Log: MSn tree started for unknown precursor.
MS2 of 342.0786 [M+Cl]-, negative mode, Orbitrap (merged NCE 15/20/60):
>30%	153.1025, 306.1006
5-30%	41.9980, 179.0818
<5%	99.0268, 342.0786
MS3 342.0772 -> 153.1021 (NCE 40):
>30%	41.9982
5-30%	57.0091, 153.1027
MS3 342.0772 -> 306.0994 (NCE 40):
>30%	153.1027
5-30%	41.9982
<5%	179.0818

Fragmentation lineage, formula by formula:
C15H18Cl2N3O2- -(C7H5Cl2NO)-> C8H13N2O-
C15H18Cl2N3O2- -(ClH)-> C15H17ClN3O2-
1. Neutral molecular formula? C15H18ClN3O2
2. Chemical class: N-phenylureas
3. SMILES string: O=C(NNC(=O)C1C2CCCCC21)Nc1ccc(Cl)cc1
